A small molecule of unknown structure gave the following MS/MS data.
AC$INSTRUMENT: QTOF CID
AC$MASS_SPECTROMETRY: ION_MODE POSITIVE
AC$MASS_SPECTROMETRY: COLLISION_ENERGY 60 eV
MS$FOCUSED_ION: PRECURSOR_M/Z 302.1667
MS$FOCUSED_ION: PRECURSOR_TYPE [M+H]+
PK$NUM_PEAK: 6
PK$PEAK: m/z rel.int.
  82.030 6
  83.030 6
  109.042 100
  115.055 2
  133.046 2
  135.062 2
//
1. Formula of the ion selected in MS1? C17H21FN3O+
2. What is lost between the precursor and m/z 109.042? C12H16FN
3. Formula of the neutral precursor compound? C17H20FN3O
4. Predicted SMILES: Cc1[nH]ncc1C(=O)N1CCC(Cc2ccc(F)cc2)CC1
